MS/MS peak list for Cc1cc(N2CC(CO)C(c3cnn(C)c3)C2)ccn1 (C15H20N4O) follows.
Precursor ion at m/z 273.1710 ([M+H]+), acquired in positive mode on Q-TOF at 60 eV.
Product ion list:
**S >30%** 93.0579 / 121.0767
**M 5-30%** 80.0505 / 92.0502 / 94.0653 / 95.0629 / 109.0767 / 120.0815 / 133.0769 / 147.0925
**W <5%** 77.0397 / 78.0349 / 81.0581 / 107.0738 / 119.0613
CCS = 169.2
